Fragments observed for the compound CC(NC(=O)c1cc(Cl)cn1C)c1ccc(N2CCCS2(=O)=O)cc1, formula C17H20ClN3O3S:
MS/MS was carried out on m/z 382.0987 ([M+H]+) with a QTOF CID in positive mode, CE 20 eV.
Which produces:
[142.006, 0.209] "C6H5ClNO+", [185.048, 0.081] "C8H10ClN2O+", [224.075, 1.000] "C11H14NO2S+", [292.133, 0.054].
